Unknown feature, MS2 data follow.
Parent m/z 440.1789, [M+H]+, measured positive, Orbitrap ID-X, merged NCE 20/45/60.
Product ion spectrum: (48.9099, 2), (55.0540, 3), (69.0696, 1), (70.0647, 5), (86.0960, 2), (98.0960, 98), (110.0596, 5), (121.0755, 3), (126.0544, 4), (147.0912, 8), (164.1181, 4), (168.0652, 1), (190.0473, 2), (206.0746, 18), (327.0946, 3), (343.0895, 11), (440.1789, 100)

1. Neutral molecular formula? C21H24F3N3O4
2. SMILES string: COc1cn(CC(=O)Nc2ccc(OC(F)(F)F)cc2)c(CN2CCCCC2)cc1=O
